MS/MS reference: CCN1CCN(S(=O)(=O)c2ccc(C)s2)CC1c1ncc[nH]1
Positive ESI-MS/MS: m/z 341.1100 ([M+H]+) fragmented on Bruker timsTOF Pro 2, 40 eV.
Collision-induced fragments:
|m/z (Th)|Rel. Int.|
|:---|:---|
|111.0921|100|
|83.0614|9|
|96.0686|7|
|97.0764|6|
|273.0732|4|
|69.0452|3|
